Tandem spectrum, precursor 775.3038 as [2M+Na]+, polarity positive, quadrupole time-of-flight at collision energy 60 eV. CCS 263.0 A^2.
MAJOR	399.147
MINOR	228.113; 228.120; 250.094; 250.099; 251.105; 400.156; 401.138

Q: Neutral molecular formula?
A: C18H24N4O3S
Q: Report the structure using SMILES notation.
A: O=C(c1cn2ccccc2n1)N1CCCC(S(=O)(=O)NC2CCCC2)C1
